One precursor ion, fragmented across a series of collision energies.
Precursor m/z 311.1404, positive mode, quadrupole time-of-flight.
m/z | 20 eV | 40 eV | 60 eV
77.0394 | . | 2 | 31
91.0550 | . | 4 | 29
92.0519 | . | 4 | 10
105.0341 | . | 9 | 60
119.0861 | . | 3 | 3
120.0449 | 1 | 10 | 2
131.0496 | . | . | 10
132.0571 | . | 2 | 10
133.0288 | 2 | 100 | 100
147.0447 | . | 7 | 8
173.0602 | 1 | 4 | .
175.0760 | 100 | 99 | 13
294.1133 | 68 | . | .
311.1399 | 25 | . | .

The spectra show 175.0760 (C11H11O2+) as the strongest signal at low energy, with 133.0288 (C8H5O2+) taking its place at high energy.
{"adduct": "[M+H]+", "fragments": "294.1133 C18H16NO3+, 175.0760 C11H11O2+, 133.0288 C8H5O2+, 131.0496 C9H7O+, 105.0341 C7H5O+, 91.0550 C7H7+, 77.0394 C6H5+", "formula": "C18H18N2O3", "smiles": "c1(C(N)=O)cccc(NC(=O)c2cccc3c2OC(C)C3C)c1", "name": "N-(3-carbamoylphenyl)-2,3-dimethyl-2,3-dihydro-1-benzofuran-7-carboxamide"}
